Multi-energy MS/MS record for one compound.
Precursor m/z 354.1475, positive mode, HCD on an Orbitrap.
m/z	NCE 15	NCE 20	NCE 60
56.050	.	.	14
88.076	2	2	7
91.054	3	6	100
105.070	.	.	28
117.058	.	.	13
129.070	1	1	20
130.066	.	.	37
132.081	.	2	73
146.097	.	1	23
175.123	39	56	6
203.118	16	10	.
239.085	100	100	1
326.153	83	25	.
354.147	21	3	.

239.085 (C11H15N2O2S+) rules the low-energy spectrum, and 91.054 (C7H7+) rules the high-energy one.
adduct: [M+H]+
fragments: 326.153 C15H24N3O3S+; 239.085 C11H15N2O2S+; 203.118 C12H15N2O+; 175.123 C11H15N2+; 146.097 C10H12N+; 132.081 C9H10N+; 130.066 C9H8N+; 129.070 C10H9+
formula: C16H23N3O4S
smiles: O=C1NCCCN(S(=O)(=O)N2CCOCC2)C1Cc1ccccc1
